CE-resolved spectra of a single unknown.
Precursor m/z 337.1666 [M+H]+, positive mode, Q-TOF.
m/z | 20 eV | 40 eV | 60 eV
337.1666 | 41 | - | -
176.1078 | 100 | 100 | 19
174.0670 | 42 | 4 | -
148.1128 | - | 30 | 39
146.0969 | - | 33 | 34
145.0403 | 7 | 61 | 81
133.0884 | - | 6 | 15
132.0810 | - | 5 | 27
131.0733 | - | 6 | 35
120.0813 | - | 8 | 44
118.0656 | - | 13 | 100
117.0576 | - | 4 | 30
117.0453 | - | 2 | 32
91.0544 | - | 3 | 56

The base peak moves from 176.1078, C11H14NO+, at the lowest energy to 118.0656, C8H8N+, at the highest.
{"fragments": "176.1078 C11H14NO+; 174.0670 C9H8N3O+; 148.1128 C10H14N+; 146.0969 C10H12N+; 145.0403 C8H5N2O+; 133.0884 C9H11N+; 132.0810 C9H10N+; 131.0733 C9H9N+", "formula": "C19H20N4O2", "smiles": "O=C(NCc1ccccc1N1CCOCC1)c1cn2ccccc2n1"}
